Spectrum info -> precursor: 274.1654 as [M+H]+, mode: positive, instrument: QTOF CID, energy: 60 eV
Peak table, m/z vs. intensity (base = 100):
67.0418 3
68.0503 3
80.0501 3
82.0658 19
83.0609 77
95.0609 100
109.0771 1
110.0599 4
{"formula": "C14H19N5O", "smiles": "Cn1cncc1CN1CCC(c2nc(C3CC3)no2)C1"}
